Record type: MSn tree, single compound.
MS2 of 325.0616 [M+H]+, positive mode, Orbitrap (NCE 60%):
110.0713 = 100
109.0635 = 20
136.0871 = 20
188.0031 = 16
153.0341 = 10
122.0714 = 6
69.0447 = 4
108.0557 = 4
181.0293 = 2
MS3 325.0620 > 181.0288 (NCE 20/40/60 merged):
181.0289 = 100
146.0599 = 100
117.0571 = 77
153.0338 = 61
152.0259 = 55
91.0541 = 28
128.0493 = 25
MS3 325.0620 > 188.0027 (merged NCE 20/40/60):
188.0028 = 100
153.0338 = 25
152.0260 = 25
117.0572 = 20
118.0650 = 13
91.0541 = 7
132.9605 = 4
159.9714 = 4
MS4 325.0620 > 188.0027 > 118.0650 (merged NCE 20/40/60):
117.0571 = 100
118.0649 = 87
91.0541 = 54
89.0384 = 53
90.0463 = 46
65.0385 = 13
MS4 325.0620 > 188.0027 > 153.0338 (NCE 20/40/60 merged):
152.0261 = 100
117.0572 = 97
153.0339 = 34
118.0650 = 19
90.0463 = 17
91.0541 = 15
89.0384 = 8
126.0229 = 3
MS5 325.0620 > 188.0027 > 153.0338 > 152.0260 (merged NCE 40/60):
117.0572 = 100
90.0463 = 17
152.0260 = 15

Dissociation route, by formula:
C14H15Cl2N4O+ -(C6H7N3O)-> C8H8Cl2N+ -(Cl)-> C8H8ClN+ -(H)-> C8H7ClN+
Which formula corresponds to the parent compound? C14H14Cl2N4O. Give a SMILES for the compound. n12ccnc1N(C(C)C(=O)Nc1cc(Cl)ccc1Cl)CC2.
